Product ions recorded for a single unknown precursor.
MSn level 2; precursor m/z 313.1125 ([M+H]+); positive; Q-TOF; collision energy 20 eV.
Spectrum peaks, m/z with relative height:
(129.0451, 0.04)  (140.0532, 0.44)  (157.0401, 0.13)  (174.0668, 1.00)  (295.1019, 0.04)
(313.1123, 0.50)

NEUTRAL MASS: 312.1045
PRECURSOR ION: C16H17N4OS+
FRAGMENTS: 295.1019 C16H15N4S+; 174.0668 C9H8N3O+; 157.0401 C9H5N2O+; 140.0532 C7H10NS+; 129.0451 C8H5N2+
NEUTRAL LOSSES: H2O (water) to 295.1019
FORMULA: C16H16N4OS
RDBE: 11
GROUPS: amide; pyridine; thiazole
SMILES: CCc1cnc(CCNC(=O)c2nccc3cccnc23)s1
NAME: N-[2-(5-ethyl-1,3-thiazol-2-yl)ethyl]-1,7-naphthyridine-8-carboxamide
